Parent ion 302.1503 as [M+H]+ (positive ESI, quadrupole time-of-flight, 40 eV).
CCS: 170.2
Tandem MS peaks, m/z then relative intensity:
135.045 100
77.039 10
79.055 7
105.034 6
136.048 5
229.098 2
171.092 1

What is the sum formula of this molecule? C16H19N3O3
Resolved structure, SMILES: Cn1nccc1C1OCCC1NCc1cccc2c1OCO2
